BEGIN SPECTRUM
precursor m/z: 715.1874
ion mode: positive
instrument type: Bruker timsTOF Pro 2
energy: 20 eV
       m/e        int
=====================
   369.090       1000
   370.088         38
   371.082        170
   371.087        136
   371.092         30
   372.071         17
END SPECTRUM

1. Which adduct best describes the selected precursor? [2M+Na]+
2. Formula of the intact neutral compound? C17H16ClFN4O
